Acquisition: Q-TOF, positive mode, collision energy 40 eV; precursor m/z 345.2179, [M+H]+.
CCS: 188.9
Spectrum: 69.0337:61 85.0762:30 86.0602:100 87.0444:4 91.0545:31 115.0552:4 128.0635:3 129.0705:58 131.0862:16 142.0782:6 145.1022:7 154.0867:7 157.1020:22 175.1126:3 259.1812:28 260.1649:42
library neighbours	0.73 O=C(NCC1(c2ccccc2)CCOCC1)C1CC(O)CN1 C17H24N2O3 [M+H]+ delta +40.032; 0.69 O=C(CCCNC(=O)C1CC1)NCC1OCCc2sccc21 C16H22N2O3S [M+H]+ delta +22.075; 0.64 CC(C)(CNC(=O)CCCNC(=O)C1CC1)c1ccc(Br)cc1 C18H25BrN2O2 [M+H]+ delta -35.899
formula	C20H28N2O3
fragments	260.1649 C16H22NO2+, 259.1812 C16H23N2O+, 157.1020 C12H13+, 129.0705 C10H9+, 91.0545 C7H7+, 86.0602 C4H8NO+, 85.0762 C4H9N2+, 69.0337 C4H5O+
smiles	O=C(CCCNC(=O)C1CC1)NCC1(c2ccccc2)CCOCC1
